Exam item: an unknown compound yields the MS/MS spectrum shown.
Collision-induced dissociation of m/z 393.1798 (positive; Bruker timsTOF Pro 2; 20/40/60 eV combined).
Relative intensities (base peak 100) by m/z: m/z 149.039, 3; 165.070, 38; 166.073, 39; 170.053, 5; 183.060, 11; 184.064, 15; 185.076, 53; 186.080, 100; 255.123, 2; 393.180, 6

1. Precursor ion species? [M+NH4]+
2. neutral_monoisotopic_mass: 375.1462
3. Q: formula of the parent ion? C18H26ClN6O2+
4. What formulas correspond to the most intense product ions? 186.080 C8H13ClN3+, 184.064 C8H11ClN3+
5. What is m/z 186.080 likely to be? C8H13ClN3+
6. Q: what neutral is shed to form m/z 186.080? C10H13N3O2
7. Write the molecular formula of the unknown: C18H22ClN5O2
8. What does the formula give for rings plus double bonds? 10
9. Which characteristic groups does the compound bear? amide, alcohol, pyrazole, aryl chloride
10. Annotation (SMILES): O=C(NC1CC(Cn2cc(Cl)cn2)CC1O)c1cnc2c(n1)CCCC2
